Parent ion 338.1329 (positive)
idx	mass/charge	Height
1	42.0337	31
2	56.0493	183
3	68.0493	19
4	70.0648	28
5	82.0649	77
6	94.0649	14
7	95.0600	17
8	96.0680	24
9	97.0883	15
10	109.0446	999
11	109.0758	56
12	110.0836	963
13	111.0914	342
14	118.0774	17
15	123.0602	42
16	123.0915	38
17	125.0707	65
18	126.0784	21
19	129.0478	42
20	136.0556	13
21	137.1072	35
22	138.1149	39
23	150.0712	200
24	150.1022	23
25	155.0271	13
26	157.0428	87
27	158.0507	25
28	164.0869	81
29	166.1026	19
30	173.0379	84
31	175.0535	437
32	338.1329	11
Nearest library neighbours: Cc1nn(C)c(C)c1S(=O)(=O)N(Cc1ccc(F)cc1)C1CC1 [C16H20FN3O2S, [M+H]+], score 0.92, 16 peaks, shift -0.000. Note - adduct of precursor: [M+H]+. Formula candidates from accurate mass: C16H20FN3O2S (-1.2 ppm), C19H19N3OS (+2.2 ppm), C8H19ClF3N7O2 (+4.6 ppm); 29 CHNOPSFCl formulas within 5 ppm. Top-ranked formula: C16H20FN3O2S. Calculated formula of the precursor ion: C16H21FN3O2S+. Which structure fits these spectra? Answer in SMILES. Cc1nn(C)c(C)c1S(=O)(=O)N(Cc1ccccc1F)C1CC1. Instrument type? Orbitrap ID-X. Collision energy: NCE 45.
